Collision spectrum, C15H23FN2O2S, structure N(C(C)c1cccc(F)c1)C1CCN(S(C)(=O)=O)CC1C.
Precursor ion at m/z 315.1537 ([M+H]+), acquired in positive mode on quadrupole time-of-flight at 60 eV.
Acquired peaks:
75.0233 [2] "C6H3+"
77.0390 [47] "C6H5+"
82.0655 [4] "C5H8N+"
95.0293 [3] "C6H4F+"
96.0818 [3] "C6H10N+"
97.0452 [5] "C6H6F+"
98.0973 [16] "C6H12N+"
101.0391 [3] "C8H5+"
102.0469 [4] "C8H6+"
103.0549 [100]
121.0450 [4] "C8H6F+"
123.0613 [24] "C8H8F+"
